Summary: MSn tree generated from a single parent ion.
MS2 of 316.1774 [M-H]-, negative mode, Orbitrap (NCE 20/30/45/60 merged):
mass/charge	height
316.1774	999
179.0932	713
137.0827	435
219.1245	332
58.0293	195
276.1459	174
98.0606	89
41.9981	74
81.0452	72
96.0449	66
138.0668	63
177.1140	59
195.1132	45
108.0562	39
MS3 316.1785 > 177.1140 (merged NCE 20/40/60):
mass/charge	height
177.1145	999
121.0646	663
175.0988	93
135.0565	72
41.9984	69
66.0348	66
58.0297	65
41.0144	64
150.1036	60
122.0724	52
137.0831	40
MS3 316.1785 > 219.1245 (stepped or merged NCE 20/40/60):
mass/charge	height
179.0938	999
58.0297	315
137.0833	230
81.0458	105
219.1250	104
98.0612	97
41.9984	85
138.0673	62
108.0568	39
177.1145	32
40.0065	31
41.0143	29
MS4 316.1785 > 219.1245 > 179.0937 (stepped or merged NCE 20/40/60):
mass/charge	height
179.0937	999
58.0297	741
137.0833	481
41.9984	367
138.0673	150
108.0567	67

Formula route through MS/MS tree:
C16H22N5O2- -(C7H9NO2)-> C9H13N4-
C16H22N5O2- -(C5H7NO)-> C11H15N4O- -(C3H4)-> C8H11N4O-
Formula: C16H23N5O2
Smiles: O=C(CC1CCCC(=O)N1)NCc1nnc(C2CC2)n1C1CC1
